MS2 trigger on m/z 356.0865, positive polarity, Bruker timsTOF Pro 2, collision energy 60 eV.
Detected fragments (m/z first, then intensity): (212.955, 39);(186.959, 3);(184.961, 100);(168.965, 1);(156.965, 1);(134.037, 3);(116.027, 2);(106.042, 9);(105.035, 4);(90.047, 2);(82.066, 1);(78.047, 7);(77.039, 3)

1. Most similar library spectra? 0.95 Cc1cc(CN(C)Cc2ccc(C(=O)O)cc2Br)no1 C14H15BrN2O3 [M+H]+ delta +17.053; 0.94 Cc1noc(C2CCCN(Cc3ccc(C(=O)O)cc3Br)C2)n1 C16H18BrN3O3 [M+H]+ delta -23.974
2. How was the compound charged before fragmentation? [M+H]+
3. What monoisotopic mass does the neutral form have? 355.0783
4. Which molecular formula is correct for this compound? C16H22BrNO3
5. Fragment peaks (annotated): 212.955 C8H6BrO2+, 184.961 C7H6BrO+, 106.042 C7H6O+
6. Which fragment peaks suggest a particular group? 105.035 = benzoyl, 77.039 = phenyl
7. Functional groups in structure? carboxylic acid; alcohol; tertiary amine; benzene ring; pyrrolidine; aryl bromide
8. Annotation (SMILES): CCCC1(CO)CCN(Cc2ccc(C(=O)O)cc2Br)C1
